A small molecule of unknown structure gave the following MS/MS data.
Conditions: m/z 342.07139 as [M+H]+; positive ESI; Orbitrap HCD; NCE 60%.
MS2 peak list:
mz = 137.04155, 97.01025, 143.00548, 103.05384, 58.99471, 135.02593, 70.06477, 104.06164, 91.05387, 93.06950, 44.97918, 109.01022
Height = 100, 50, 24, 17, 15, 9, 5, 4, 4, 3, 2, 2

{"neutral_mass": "341.0653", "precursor_ion": "C16H18ClFNO2S+", "diagnostic_ions": "91.05387 = benzyl/tropylium", "formula": "C16H17ClFNO2S", "name": "2-(2-chloro-6-fluorophenyl)-N-{2-hydroxy-2-[(thiophen-3-yl)methyl]propyl}acetamide", "smiles": "CC(O)(CNC(=O)Cc1c(F)cccc1Cl)Cc1ccsc1"}
